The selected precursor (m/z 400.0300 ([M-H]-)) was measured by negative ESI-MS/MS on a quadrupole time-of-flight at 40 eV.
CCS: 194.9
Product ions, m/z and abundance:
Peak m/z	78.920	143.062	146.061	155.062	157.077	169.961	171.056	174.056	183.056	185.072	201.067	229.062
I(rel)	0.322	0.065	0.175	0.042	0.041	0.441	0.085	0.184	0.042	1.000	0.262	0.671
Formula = C18H16BrN3O3
Smiles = O=C(CNC(=O)c1ccc2c(c1)CCC(=O)N2)Nc1ccc(Br)cc1
